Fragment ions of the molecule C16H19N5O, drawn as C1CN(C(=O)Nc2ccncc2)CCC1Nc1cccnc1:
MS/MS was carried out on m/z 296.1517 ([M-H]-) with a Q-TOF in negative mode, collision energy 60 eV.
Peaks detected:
{"mz_values": [78.036, 93.046, 117.045, 119.061], "intensity_values": [4, 100, 38, 63], "assignment": ["C5H4N-", "C5H5N2-", "C7H5N2-", "C7H7N2-"]}
